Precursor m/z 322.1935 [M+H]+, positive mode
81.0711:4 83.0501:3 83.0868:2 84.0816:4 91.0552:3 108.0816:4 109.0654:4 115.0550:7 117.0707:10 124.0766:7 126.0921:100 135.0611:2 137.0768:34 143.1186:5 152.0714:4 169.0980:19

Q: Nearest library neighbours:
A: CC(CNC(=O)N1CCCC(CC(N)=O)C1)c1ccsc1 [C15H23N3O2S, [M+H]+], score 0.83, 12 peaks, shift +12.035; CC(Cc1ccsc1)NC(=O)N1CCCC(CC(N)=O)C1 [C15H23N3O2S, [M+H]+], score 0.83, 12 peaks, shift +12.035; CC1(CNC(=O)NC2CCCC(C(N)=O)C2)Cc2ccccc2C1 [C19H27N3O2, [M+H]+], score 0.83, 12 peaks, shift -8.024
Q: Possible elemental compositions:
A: C10H24FN9S (+0.9 ppm), C16H29ClFNO2 (-2.7 ppm), C17H24FN3O2 (+3.0 ppm), C12H25ClFN7 (+5.7 ppm), C12H22F3N7 (-8.3 ppm); 19 CHNOPSFCl formulas within 10 ppm
Q: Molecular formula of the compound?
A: C17H24FN3O2
Q: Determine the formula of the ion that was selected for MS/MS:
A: C17H25FN3O2+
Q: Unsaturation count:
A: 7
Q: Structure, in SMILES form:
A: Cc1ccc(C(C)NC(=O)N2CCCC(CC(N)=O)C2)cc1F
Q: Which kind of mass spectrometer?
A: Bruker timsTOF Pro 2
Q: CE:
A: 40 eV
Q: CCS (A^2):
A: 176.7
